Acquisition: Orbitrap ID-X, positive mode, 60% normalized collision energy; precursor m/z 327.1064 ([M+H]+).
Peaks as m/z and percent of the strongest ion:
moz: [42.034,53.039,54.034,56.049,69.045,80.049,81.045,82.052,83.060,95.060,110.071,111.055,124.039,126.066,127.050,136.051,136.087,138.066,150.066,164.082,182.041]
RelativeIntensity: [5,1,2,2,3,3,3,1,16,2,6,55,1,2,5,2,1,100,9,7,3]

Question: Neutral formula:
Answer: C14H13F3N4O2
Question: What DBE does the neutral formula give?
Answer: 9
Question: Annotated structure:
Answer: Cn1ccnc(N2CC(Oc3ccnc(C(F)(F)F)c3)C2)c1=O
